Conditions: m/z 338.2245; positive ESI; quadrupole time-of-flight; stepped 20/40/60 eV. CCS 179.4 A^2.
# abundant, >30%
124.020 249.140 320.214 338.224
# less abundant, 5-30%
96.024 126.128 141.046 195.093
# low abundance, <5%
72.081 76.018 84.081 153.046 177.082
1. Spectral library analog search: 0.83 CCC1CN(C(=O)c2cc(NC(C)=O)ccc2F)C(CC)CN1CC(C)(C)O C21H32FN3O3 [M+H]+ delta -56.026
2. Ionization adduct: [M+H]+
3. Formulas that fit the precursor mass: C18H28FN3O2 (+2.0 ppm), C17H33ClFNO2 (-3.4 ppm), C10H27N9O4 (-4.1 ppm), C13H29ClFN7 (+4.5 ppm); 19 CHNOPSFCl formulas within 10 ppm
4. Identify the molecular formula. C18H28FN3O2
5. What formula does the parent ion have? C18H29FN3O2+
6. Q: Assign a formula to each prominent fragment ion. 320.214 C18H27FN3O+, 249.140 C14H18FN2O+, 195.093 C10H12FN2O+, 141.046 C6H6FN2O+, 126.128 C8H16N+, 124.020 C6H3FNO+, 96.024 C5H3FN+, 84.081 C5H10N+
7. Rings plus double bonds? 6
8. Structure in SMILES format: CCC1CN(C(=O)c2ccncc2F)C(CC)CN1CC(C)(C)O
